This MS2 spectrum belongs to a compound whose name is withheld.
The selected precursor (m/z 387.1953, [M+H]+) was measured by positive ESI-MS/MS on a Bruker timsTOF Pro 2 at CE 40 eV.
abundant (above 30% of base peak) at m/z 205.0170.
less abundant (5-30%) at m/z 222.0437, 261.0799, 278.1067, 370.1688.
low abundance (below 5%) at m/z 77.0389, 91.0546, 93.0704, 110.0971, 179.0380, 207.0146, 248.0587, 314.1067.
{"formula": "C21H27ClN4O", "rdbe": "10", "groups": "amide, secondary amine, benzene ring, piperidine, pyrrolidine, pyrazole, aryl chloride", "smiles": "CC(C)(C)n1cc(C(=O)NC2CC3CCC(C2)N3)c(-c2ccccc2Cl)n1"}
